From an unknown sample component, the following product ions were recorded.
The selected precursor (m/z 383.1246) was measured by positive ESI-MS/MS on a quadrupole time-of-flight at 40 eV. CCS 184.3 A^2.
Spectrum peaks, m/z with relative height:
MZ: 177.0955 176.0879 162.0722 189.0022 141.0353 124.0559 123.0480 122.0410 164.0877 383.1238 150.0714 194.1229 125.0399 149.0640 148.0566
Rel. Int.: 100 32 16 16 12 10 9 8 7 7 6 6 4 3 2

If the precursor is [M+H]+, then M = 383.1246 - 1.0073 = 382.1173 Da.
formula_candidates=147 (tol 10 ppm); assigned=C18H20F2N2O3S; error=+2.8 ppm; rdbe=9
MS2 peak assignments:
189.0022 C7H6FO3S+, loss of C11H15FN2
150.0714 C9H9FN+, loss of C9H12FNO3S
125.0399 C7H6FO+, loss of C11H15FN2O2S
124.0559 C7H7FN+, loss of C11H14FNO3S
This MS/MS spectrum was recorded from COc1ccc(S(=O)(=O)NCC2CCN(c3ccc(F)cc3)C2)c(F)c1, which has the formula C18H20F2N2O3S.
